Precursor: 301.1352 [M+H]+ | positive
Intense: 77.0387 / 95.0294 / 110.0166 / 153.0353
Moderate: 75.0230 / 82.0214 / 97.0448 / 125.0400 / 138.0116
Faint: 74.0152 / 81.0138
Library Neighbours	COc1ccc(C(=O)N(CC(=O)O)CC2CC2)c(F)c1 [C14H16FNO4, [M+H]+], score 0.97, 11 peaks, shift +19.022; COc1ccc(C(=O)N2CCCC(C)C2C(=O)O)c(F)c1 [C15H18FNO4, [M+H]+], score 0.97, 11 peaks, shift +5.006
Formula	C17H17FN2O2
Fragments	153.0353 C8H6FO2+; 110.0166 C6H3FO+; 95.0294 C6H4F+; 82.0214 C5H3F+; 77.0387 C6H5+
Smiles	COc1ccc(C(=O)N(Cc2ccccn2)C2CC2)c(F)c1
Instrument	Bruker timsTOF Pro 2
Collision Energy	60 eV
Ccs	166.1
